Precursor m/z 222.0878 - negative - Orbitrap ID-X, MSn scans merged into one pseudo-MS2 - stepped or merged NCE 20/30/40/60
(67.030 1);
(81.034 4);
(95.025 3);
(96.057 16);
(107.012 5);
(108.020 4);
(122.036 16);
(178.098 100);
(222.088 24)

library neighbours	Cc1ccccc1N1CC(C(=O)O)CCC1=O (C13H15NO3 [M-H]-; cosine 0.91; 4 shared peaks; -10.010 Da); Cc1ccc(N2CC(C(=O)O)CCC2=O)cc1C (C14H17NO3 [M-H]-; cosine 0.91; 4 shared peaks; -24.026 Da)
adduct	[M-H]-
formula	C10H13N3O3
smiles	Cn1cc(N2CC(C(=O)O)CCC2=O)cn1
